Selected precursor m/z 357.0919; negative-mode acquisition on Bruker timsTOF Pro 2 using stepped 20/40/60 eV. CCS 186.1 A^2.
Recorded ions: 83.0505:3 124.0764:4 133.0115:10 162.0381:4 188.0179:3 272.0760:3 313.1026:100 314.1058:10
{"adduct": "[M-H]-", "neutral_mass": "358.0987", "candidate_formulas": "C18H18N2O4S (+1.3 ppm), C14H25F2O2PS2 (-2.8 ppm), C16H23O5PS (-3.4 ppm), C8H19ClF4N6OS (+7.3 ppm); 118 CHNOPSFCl formulas within 10 ppm", "formula": "C18H18N2O4S", "fragments": "313.1026 C17H17N2O2S-; 162.0381 C9H8NS-; 133.0115 C8H5S-; 124.0764 C7H10NO-", "neutral_losses": "CO2 (carbon dioxide) to 313.1026", "smiles": "Cc1noc(C)c1C(C)C(=O)NCc1c(C(=O)O)sc2ccccc12"}
